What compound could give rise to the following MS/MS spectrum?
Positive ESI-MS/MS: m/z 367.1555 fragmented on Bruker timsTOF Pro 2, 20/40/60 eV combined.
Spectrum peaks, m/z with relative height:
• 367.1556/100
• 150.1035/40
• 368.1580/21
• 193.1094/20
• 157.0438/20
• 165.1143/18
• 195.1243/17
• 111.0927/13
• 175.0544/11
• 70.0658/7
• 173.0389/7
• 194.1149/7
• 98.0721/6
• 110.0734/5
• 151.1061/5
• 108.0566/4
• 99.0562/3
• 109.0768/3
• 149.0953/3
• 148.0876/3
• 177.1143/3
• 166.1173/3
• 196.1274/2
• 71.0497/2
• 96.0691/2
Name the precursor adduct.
[M+H]+
neutral_monoisotopic_mass:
366.1474
Which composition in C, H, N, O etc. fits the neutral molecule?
C15H22N6O3S
How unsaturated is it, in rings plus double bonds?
8
Elucidated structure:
c1(S(=O)(=O)NC2CCCN(c3ccnn3C)C2=O)c[nH]c(C(C)C)n1
